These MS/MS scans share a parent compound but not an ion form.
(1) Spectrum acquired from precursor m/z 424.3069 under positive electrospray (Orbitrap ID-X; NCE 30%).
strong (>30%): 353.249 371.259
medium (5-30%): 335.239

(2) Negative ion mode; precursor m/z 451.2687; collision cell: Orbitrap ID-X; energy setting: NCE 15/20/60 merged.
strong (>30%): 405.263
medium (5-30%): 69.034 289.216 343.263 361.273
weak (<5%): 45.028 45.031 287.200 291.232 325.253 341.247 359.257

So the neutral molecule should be 406.2731 from 424.3069 as [M+NH4]+, 406.2705 from 451.2687 as [M+HCOO]-.
formula: C24H38O5
fragments: from the [M+HCOO]- precursor, 405.263 C24H37O5-; 361.273 C23H37O3-; 343.263 C23H35O2-; 289.216 C19H29O2-; 69.034 C4H5O-
class: Bile acids, alcohols and derivatives
np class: Terpenoids; Steroids; Cholane steroids
smiles: CC(CCC(=O)O)C1CCC2C3C(O)CC4CC(=O)CCC4(C)C3CC(O)C12C
name: 7 alpha,12alpha-Dihydroxy-3-ketocholanic acid
